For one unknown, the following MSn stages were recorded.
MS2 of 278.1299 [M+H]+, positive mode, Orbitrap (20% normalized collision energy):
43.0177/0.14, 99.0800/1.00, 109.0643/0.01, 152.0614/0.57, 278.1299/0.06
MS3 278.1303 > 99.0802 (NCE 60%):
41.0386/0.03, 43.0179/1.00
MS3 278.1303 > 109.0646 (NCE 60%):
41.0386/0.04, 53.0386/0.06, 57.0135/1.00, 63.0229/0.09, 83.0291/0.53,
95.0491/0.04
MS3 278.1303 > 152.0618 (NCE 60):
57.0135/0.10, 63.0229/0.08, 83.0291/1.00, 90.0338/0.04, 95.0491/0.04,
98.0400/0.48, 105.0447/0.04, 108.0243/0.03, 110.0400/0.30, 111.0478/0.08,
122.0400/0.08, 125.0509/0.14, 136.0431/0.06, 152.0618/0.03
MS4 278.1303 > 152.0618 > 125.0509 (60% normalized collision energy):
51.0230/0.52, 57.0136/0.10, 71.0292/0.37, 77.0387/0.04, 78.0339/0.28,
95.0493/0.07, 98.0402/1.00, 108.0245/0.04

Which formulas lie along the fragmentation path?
C14H17FN3O2+ -(C8H6FN3O)-> C6H11O+
C14H17FN3O2+ -(C7H8FN3O)-> C7H9O+
C14H17FN3O2+ -(C7H10O2)-> C7H7FN3+ -(CHN)-> C6H6FN2+
1. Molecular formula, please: C14H16FN3O2
2. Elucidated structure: CC1CC(C)C(C(=O)Nc2n[nH]c3cc(F)ccc23)O1
